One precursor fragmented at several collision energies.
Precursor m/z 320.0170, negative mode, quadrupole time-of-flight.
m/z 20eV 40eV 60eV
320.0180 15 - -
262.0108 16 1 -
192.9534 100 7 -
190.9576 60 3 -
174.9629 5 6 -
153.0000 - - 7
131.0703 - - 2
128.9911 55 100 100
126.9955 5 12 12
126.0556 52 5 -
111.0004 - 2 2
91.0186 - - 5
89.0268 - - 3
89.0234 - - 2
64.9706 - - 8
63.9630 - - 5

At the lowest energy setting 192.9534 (C6H3ClFO2S-) is the base peak; at the highest, 128.9911 (C6H3ClF-) is.
1. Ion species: [M-H]-
2. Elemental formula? C12H13ClFNO4S
3. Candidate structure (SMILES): O=C(O)CN(CC1CC1)S(=O)(=O)c1cccc(Cl)c1F
4. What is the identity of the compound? 2-[N-(cyclopropylmethyl)-3-chloro-2-fluorobenzenesulfonamido]acetic acid
